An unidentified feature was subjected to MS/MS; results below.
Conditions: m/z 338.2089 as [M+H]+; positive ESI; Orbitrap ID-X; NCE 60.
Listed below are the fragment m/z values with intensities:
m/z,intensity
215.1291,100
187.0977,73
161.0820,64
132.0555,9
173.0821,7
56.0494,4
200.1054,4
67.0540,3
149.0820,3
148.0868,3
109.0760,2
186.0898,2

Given [M+H]+, one obtains M = 338.2089 - 1.0073 = 337.2016 Da.
Q: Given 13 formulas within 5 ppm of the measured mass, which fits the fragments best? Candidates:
C18H23N7 +0.4 ppm, 100%
C10H24F5N7 +0.9 ppm, 39%
C15H24FN7O -3.0 ppm, 100%
C17H27F4NO -3.7 ppm, 70%
Equal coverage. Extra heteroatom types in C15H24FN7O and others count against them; C18H23N7 stands (+0.4 ppm, RDBE 11).
Consistent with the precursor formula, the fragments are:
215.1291 C12H15N4+, loss of C6H9N3
200.1054 C11H12N4+, loss of C7H12N3
187.0977 C10H11N4+, loss of C8H13N3
173.0821 C9H9N4+, loss of C9H15N3
161.0820 C8H9N4+, loss of C10H15N3
149.0820 C7H9N4+, loss of C11H15N3
132.0555 C7H6N3+, loss of C11H18N4
67.0540 C5H7+, loss of C13H17N7
56.0494 C3H6N+, loss of C15H18N6
Likely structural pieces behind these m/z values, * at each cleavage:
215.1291 *C1CCCN(c2ncnc3c2ccn3C)C1
200.1054 *C1CCCN(c2ncnc3c2ccn3*)C1
149.0820 *N(*)c1ncnc2c1ccn2C
132.0555 *c1ncnc2c1ccn2C
Pretty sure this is Cc1cnc(N(C)C2CCCN(c3ncnc4c3ccn4C)C2)nc1 - formula checks out as C18H23N7.
